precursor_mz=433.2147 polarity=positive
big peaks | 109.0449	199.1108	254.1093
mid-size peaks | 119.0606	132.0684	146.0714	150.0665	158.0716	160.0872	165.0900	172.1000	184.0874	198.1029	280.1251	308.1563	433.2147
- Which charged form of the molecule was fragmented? [M+H]+
- What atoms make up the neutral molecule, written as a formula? C24H25FN6O
- Assign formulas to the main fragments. 308.1563 C19H19FN3+, 254.1093 C15H13FN3+, 109.0449 C7H6F+
- Predicted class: Organoheterocyclic compounds / Benzimidazoles
- Compound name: Mizolastine
- Give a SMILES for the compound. CN(c1nccc(=O)[nH]1)C1CCN(c2nc3ccccc3n2Cc2ccc(F)cc2)CC1
- Which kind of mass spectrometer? Orbitrap ID-X
- Energy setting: NCE 20/45/60 merged
